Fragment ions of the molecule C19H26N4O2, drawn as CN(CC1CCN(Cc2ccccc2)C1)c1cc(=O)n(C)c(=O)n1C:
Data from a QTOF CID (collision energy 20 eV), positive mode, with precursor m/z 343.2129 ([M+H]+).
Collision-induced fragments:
strong (>30%): 343.2123 [C19H27N4O2+] 160.1126 [C11H14N+] 141.0664 [C6H9N2O2+]
medium (5-30%): 300.1706 [C17H22N3O2+] 236.1404 [C12H18N3O2+] 174.1282 [C12H16N+] 172.1129 [C12H14N+] 91.0544 [C7H7+]
weak (<5%): 84.0811 [C5H10N+]
Collision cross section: 175.9
